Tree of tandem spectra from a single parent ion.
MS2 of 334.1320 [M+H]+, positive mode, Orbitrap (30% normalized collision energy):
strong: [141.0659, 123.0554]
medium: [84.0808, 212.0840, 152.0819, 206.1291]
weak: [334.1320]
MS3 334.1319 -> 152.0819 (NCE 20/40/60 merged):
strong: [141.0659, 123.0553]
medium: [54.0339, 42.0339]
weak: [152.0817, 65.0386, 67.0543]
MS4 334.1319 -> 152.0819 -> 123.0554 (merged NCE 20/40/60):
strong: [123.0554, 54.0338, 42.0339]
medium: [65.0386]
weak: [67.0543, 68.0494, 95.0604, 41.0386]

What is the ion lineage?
C17H21ClN3O2+ -(C10H11ClO)-> C7H10N3O+ -(CH3N)-> C6H7N2O+
Formula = C17H20ClN3O2
Smiles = C1CN(C(=O)c2n[nH]c(C)c2C)CCC1Oc1ccccc1Cl
